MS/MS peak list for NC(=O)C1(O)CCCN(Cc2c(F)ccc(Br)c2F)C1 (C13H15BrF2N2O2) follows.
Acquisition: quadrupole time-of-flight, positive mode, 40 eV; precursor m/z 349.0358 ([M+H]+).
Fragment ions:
peaks <- data.frame(masses = c(82.065, 83.073, 98.060, 204.946, 233.972, 288.020, 304.014, 313.998),
  heights = c(32, 63, 54, 1000, 65, 28, 266, 64),
  label = c("C5H8N+", "C5H9N+", "C5H8NO+", "C7H4BrF2+", "C8H7BrF2N+", "C12H13BrF2N+", "C12H13BrF2NO+", "C13H11BrF2NO+"))
CCS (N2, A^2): 165.1
